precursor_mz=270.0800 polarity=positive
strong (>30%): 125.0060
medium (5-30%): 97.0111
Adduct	[M+H]+
Candidate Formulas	C12H13ClFN3O (-1.5 ppm), C12H15NO4S (+2.0 ppm), C15H12ClN3 (+2.8 ppm); 22 CHNOPSFCl formulas within 10 ppm
Formula	C12H15NO4S
Fragments	125.0060 C6H5OS+, 97.0111 C5H5S+
Groups	carboxylic acid; amide; morpholine; thiophene
Smiles	Cc1ccc(C(=O)N2CCOC(CC(=O)O)C2)s1
Name	2-[4-(5-methylthiophene-2-carbonyl)morpholin-2-yl]acetic acid
Instrument	Bruker timsTOF Pro 2
Collision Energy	40 eV
Ccs	155.9
